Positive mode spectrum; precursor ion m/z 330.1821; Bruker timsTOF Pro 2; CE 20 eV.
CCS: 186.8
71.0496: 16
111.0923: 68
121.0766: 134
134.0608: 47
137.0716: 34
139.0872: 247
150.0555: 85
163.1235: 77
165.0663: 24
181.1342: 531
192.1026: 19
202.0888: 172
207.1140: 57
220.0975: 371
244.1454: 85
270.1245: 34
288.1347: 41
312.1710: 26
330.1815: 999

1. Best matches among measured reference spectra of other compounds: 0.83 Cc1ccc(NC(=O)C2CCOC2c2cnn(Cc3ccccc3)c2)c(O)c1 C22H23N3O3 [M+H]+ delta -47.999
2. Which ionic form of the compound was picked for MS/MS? [M+H]+
3. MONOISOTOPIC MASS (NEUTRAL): 329.1739
4. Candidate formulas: C15H24FN3O4 (-0.8 ppm), C18H23N3O3 (+2.7 ppm), C18H26ClF2N (+8.0 ppm), C11H28FN5OS2 (+8.8 ppm); 35 CHNOPSFCl formulas within 10 ppm
5. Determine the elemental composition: C18H23N3O3
6. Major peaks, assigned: 220.0975 C12H14NO3+; 181.1342 C10H17N2O+; 139.0872 C7H11N2O+
7. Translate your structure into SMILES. Cc1ccc(O)c(NC(=O)C2CCOC2c2cnn(C(C)C)c2)c1
